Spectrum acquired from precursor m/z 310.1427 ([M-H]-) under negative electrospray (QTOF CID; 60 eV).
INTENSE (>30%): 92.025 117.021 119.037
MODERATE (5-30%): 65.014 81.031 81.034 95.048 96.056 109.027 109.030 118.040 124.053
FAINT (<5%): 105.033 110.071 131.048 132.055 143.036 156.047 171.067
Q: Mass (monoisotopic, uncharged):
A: 311.1495
Q: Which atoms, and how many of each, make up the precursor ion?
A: C15H16N7O-
Q: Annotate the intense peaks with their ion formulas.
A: 119.037 C5H3N4-, 117.021 C5HN4-, 109.030 C4H3N3O-, 92.025 C4H2N3-, 65.014 C3HN2-
Q: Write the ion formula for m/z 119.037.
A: C5H3N4-
Q: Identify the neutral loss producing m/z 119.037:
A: C10H13N3O
Q: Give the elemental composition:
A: C15H17N7O
Q: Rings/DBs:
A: 11
Q: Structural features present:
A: nitrile, piperidine
Q: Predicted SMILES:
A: Cn1ccnc(N2CCCC(Nc3cnc(C#N)cn3)C2)c1=O
Q: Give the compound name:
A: 5-{[1-(4-methyl-3-oxo-3,4-dihydropyrazin-2-yl)piperidin-3-yl]amino}pyrazine-2-carbonitrile
